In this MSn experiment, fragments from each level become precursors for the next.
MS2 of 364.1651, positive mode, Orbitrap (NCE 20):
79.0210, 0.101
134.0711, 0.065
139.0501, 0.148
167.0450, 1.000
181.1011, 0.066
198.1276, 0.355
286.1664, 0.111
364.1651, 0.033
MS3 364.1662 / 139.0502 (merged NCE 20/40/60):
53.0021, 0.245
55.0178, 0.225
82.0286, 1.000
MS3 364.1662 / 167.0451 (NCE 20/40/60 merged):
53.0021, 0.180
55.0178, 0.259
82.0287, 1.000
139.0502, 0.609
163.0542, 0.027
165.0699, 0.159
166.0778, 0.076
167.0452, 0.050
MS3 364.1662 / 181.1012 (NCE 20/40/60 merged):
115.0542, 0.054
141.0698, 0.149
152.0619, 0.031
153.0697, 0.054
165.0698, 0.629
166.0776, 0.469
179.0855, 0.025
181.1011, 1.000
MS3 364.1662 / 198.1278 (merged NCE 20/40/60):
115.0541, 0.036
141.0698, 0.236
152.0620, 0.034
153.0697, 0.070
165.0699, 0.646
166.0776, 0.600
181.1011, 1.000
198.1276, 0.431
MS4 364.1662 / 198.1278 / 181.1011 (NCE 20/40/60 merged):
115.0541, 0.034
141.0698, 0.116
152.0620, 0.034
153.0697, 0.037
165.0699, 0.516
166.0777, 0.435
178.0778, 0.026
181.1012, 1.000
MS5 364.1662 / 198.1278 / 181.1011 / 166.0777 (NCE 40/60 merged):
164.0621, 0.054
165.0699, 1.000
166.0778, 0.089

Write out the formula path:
C21H22N3O3+, minus C15H15NO gives C6H7N2O2+
C21H22N3O3+, minus C14H15N gives C7H7N2O3+
C21H22N3O3+, minus C7H9N3O3 gives C14H13+
C21H22N3O3+, minus C7H6N2O3 gives C14H16N+, minus H3N gives C14H13+, minus CH3 gives C13H10+
Question: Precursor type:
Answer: [M+H]+
Question: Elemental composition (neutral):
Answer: C21H21N3O3
Question: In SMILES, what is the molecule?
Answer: C1CCC(c2cccc3ccccc23)N1C(=O)Cn1ccc(=O)n(C)c1=O
